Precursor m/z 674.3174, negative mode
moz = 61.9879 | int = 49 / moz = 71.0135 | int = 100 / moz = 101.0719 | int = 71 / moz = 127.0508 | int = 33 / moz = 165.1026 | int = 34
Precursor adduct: [M+HCOO]-
Neutral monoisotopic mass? 629.3191
Predicted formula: C29H48ClN5O8
Composition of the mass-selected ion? C30H49ClN5O10-
Unsaturation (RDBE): 8
Class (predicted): Organic acids and derivatives > Peptidomimetics > Depsipeptides
Predicted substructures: lactone, lactam, alcohol, pyrrolidine
Top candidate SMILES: CCC(C)C1NC(=O)C2CCCN2C(=O)C(CC(O)CCl)OC(=O)CCNC(=O)C(C)N(C)C(=O)C(C(C)C)N(C)C1=O
Annotated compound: Destruxin chl
What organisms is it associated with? Metarhizium anisopliae
Which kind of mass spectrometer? Orbitrap ID-X
CE: 60% (normalized)
